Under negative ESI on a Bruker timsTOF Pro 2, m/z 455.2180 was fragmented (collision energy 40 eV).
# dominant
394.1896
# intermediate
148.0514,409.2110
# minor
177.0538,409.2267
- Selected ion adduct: [M+HCOO]-
- Candidate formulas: C20H34F3O3P (+0.1 ppm), C17H32F6N2S (+1.8 ppm), C24H30N2O4 (-1.9 ppm), C12H27F5N8O2 (+5.1 ppm); 77 CHNOPSFCl formulas within 10 ppm
- Identify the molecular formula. C24H30N2O4
- Product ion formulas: 409.2110 C24H29N2O4-, 394.1896 C23H26N2O4-, 177.0538 C10H9O3-, 148.0514 C9H8O2-
- Proposed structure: COc1ccc2c(c1)CC(C(=O)NCc1ccccc1CN1CCC(O)CC1)CO2
- What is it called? N-({2-[(4-hydroxypiperidin-1-yl)methyl]phenyl}methyl)-6-methoxy-3,4-dihydro-2H-1-benzopyran-3-carboxamide
